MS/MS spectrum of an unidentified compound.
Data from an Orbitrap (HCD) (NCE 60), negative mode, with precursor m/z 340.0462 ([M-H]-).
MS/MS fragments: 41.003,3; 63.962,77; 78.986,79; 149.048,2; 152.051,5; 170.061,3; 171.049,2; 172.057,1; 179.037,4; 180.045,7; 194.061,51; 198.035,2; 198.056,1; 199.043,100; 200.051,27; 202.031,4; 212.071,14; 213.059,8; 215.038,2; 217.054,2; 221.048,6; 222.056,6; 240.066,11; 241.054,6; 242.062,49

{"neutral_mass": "341.0533", "precursor_ion": "C15H12F2NO4S-", "fragments": "242.062 C14H9FNO2-, 213.059 C13H8FNO-, 200.051 C12H7FNO-, 78.986 CH3O2S-, 63.962 O2S-", "formula": "C15H13F2NO4S", "rdbe": "9", "class": "Benzenoids > Benzene and substituted derivatives > Diphenylethers", "groups": "ketone; aniline nitrogen; sulfonamide; benzene ring; aryl fluoride", "smiles": "CC(=O)c1ccc(NS(C)(=O)=O)c(Oc2ccc(F)cc2F)c1"}
